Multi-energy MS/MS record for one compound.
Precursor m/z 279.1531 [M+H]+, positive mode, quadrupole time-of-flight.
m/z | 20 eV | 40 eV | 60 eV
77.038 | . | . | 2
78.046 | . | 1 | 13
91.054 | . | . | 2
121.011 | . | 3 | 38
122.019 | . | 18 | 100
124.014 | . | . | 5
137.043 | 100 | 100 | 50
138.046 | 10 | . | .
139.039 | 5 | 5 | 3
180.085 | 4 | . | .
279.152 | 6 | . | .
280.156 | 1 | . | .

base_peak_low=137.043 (C8H9S+); base_peak_high=122.019 (C7H6S+)
Formula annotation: C15H22N2OS. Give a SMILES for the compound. CSc1ccc(CN(C)CCC(=O)NC2CC2)cc1.
